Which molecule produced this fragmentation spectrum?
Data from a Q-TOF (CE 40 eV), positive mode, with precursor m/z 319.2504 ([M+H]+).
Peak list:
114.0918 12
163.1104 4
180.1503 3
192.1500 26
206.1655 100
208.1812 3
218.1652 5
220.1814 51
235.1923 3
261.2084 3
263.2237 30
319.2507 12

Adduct [M+H]+ -> M = 319.2504 - 1.0073 = 318.2431 Da
8 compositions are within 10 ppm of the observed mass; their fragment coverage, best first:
C18H30N4O +3.7 ppm, 100%
C16H35N2O2P -1.5 ppm, 98%
C17H35ClN2O -2.1 ppm, 96%
Coverage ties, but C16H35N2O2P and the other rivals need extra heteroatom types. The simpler C18H30N4O is right (+3.7 ppm; RDBE 6).
Reading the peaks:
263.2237 C15H27N4+, loss of C3H4O
261.2084 C15H25N4+, loss of C3H6O
235.1923 C13H23N4+, loss of C5H8O
220.1814 C13H22N3+, loss of C5H9NO
218.1652 C13H20N3+, loss of C5H11NO
208.1812 C12H22N3+, loss of C6H9NO
206.1655 C12H20N3+, loss of C6H11NO
192.1500 C11H18N3+, loss of C7H13NO
114.0918 C6H12NO+, loss of C12H19N3
Candidate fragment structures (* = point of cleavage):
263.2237 *N1CCCN(c2nc(C)c(CC(C)C)c(C)n2)CC1
261.2084 *N1CCCN(c2nc(C)c(CC(C)C)c(C)n2)CC1
What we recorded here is 1-{4-[4,6-dimethyl-5-(2-methylpropyl)pyrimidin-2-yl]-1,4-diazepan-1-yl}propan-1-one, with formula C18H30N4O and SMILES C1CN(C(=O)CC)CCN(c2nc(C)c(CC(C)C)c(C)n2)C1.
